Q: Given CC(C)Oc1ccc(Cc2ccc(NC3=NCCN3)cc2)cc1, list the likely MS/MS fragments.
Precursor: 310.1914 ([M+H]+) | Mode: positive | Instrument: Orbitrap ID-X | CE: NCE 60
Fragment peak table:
strong (>30%): 266.129 268.145 107.049 161.095 175.111 162.103 44.050
medium (5-30%): 267.137 212.107 238.134 174.103 160.087 310.192 239.142
weak (<5%): 210.092 239.117 132.081 106.065 131.060
